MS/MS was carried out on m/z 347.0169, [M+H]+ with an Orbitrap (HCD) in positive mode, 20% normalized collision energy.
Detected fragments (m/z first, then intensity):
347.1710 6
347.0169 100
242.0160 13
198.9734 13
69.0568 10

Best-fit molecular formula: C11H15BrN4O2S
Candidate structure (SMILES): O=S(=O)(C1CC1)N1CCN(c2ncc(Br)cn2)CC1
